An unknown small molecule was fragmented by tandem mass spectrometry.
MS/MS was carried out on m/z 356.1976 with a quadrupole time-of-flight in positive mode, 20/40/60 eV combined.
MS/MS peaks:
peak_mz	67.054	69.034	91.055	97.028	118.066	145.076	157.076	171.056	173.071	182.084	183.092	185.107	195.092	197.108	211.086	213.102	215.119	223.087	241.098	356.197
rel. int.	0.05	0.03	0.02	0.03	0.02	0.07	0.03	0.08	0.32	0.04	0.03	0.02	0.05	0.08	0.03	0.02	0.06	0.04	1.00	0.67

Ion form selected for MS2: [M+H]+
Suggest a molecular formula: C20H25N3O3
Elucidated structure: CN(CC1CC(O)C1)C(=O)C1CCOC1c1nccn1-c1ccccc1
